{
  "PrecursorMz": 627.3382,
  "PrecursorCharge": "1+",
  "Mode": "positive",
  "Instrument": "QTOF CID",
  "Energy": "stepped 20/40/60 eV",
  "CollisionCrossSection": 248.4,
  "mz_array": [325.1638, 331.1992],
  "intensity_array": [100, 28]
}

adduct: [2M+Na]+
formula: C16H22N4O2
